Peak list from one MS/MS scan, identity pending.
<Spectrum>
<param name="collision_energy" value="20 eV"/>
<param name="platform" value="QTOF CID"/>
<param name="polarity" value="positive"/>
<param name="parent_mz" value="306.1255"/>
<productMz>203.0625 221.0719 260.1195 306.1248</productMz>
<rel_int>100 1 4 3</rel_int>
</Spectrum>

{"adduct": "[M+H]+", "neutral_losses": "CH2O2 (formic acid (or H2O + CO)) to 260.1195", "formula": "C15H16FN3O3", "smiles": "Cc1cn(-c2ccc(F)cc2)nc1C(=O)N(C)C(C)C(=O)O"}
